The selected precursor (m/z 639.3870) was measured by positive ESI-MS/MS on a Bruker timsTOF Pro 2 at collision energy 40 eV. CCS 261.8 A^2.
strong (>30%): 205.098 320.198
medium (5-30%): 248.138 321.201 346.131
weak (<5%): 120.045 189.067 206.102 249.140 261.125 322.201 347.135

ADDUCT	[2M+H]+
FORMULA	C17H25N3O3
FRAGMENTS	320.198 C17H26N3O3+; 248.138 C13H18N3O2+; 205.098 C11H13N2O2+; 189.067 C10H9N2O2+; 120.045 C7H6NO+
RDBE	7
GROUPS	amide; urea; benzene ring; morpholine
NAME	1-[4-(3,3-dimethylmorpholine-4-carbonyl)phenyl]-3-(propan-2-yl)urea
SMILES	CC(C)NC(=O)Nc1ccc(C(=O)N2CCOCC2(C)C)cc1
